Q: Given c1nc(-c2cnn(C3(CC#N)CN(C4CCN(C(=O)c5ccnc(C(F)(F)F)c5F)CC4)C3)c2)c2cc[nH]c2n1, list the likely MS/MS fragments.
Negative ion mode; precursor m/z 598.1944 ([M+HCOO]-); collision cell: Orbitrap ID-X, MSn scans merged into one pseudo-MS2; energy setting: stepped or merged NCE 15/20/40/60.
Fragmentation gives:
# m/z | intensidad %
157.0516 | 55
184.0623 | 100
552.1870 | 82
